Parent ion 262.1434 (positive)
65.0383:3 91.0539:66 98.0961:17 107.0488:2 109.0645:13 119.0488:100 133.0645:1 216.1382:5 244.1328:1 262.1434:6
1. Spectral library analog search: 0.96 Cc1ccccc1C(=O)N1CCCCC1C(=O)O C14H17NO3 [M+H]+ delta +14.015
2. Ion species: [M+H]+
3. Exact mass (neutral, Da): 261.1365
4. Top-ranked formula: C15H19NO3
5. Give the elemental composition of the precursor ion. C15H20NO3+
6. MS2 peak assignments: 119.0488 C8H7O+; 98.0961 C6H12N+; 91.0539 C7H7+
7. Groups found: carboxylic acid, amide, benzene ring
8. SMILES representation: Cc1ccccc1C(=O)NC1(C(=O)O)CCCCC1
9. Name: 1-(2-methylbenzamido)cyclohexane-1-carboxylic acid
10. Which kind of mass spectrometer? Orbitrap ID-X
11. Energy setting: merged NCE 15/20/60
